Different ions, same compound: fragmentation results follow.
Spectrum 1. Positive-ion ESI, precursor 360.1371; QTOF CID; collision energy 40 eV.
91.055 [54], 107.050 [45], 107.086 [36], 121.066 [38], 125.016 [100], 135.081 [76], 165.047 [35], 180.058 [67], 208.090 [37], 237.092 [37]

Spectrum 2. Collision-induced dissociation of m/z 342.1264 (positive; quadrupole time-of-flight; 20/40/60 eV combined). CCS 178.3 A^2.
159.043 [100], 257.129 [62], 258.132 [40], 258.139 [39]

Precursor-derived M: 359.1298 from 360.1371 as [M+H]+; 359.1297 from 342.1264 as [M+H-H2O]+.
Which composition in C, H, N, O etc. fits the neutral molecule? C20H22ClNO3. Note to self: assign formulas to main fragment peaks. from the [M+H]+ precursor, 180.058 C10H11ClN+; 135.081 C9H11O+; 125.016 C7H6Cl+; 107.050 C7H7O+; 91.055 C7H7+. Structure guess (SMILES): CC(Oc1cccc(CO)c1)C(=O)N1CC(Cc2ccccc2Cl)C1.
